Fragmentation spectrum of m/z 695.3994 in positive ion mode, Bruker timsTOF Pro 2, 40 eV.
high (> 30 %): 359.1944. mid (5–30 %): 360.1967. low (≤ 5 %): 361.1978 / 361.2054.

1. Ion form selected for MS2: [2M+Na]+
2. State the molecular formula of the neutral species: C18H28N2O4
3. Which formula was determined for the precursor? C36H56N4NaO8+
4. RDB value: 6
